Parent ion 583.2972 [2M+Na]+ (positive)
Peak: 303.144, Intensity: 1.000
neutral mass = 280.1535
formula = C13H20N4O3
instrument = Bruker timsTOF Pro 2
collision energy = 60 eV
ccs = 231.2
